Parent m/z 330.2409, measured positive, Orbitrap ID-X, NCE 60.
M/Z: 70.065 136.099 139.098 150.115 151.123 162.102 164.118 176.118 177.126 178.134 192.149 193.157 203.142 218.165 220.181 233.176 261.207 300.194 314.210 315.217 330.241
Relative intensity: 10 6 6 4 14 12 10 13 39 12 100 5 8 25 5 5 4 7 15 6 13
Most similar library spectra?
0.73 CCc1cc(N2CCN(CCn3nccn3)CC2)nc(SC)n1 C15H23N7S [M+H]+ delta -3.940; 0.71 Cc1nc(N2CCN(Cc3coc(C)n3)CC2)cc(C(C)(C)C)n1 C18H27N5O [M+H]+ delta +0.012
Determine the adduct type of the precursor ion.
[M+H]+
Formula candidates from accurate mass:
C14H28FN7O (-1.0 ppm), C19H30F3N (+1.8 ppm), C17H27N7 (+2.5 ppm), C16H32ClN5 (-3.0 ppm), C11H29F2N7O2 (-4.4 ppm); 6 CHNOPSFCl formulas within 5 ppm
Neutral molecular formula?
C17H27N7
Enter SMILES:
N1(CCn2nccn2)CCN(c2cc(C(C)(C)C)nc(C)n2)CC1
